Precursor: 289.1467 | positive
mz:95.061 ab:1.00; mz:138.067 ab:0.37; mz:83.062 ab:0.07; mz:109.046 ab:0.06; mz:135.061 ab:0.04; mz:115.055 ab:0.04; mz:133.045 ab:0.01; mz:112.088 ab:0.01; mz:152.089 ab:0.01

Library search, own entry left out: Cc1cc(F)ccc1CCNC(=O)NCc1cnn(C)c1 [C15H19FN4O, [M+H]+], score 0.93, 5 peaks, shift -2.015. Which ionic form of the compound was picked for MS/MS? [M+H]+. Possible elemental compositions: C17H21ClN2 (+0.3 ppm), C15H17FN4O (+2.7 ppm), C18H16N4 (+6.7 ppm), C14H21FO5 (+7.4 ppm), C12H21FN4OS (-9.0 ppm); 22 CHNOPSFCl formulas within 10 ppm. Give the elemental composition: C15H17FN4O. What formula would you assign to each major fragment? 138.067 C6H8N3O+; 135.061 C9H8F+; 109.046 C7H6F+; 83.062 C4H7N2+. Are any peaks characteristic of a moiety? 109.046 = fluorobenzyl. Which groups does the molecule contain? urea, benzene ring, pyrazole, aryl fluoride. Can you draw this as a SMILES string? Cn1cc(CNC(=O)NC2CC2c2ccc(F)cc2)cn1. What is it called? 3-[(1R,2S)-2-(4-fluorophenyl)cyclopropyl]-1-[(1-methyl-1H-pyrazol-4-yl)methyl]urea. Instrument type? Bruker timsTOF Pro 2. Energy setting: 40 eV. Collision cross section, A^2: 177.3.
